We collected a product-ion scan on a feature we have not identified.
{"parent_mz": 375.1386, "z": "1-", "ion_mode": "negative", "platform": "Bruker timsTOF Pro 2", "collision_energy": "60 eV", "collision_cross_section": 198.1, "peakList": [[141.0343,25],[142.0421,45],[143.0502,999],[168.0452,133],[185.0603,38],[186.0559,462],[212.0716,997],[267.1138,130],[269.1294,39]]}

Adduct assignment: [M-H]-. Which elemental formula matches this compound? C19H24N2O4S. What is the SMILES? C1CN(S(=O)(=O)CCC)CCC1NC(=O)c1ccc2ccccc2c1O.
